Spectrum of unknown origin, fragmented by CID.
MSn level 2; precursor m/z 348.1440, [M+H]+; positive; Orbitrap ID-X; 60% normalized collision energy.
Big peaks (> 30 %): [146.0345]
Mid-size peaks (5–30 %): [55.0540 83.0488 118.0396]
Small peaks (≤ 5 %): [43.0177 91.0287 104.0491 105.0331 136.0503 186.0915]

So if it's [M+H]+, the molecule itself is 348.1440 - 1.0073 = 347.1367 Da.
Note: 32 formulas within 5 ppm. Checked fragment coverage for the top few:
C14H17F4N5O -0.6 ppm, 100%
C13H21F4NO5 +3.3 ppm, 88%
C19H17N5O2 -4.3 ppm, 100%
C10H19FN9O2P -4.6 ppm, 100%
Rather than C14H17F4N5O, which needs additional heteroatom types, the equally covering C19H17N5O2 is selected (-4.3 ppm, RDBE 14).
Fragment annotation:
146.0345 C7H4N3O+, loss of C12H14N2O
118.0396 C6H4N3+, loss of C13H14N2O2
43.0177 C2H3O+, loss of C17H15N5O
These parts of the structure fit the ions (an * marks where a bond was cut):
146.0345 *C(=O)c1cnn2ccncc12
118.0396 *c1cnn2ccncc12
With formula C19H17N5O2, the structure that explains the spectrum is c1(-c2ccccc2)nc(CCNC(=O)c2cnn3ccncc23)c(C)o1.
